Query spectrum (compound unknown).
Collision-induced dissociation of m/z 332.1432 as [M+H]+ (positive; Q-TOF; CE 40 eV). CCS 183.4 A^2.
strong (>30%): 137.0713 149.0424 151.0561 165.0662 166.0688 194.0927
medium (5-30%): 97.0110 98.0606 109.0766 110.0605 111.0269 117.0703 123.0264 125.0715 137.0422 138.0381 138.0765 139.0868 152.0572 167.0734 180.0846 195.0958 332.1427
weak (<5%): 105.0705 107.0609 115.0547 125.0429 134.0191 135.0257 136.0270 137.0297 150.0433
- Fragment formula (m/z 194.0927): C9H12N3O2+
- Neutral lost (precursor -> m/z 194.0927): C8H10S
- Molecular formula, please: C17H21N3O2S
- RDBE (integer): 9
- Canonical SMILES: n1(CC(=O)N2CCc3sccc3C2CC)cnc(C)c(C)c1=O
- So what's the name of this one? 3-(2-{4-ethyl-4H,5H,6H,7H-thieno[3,2-c]pyridin-5-yl}-2-oxoethyl)-5,6-dimethyl-3,4-dihydropyrimidin-4-one
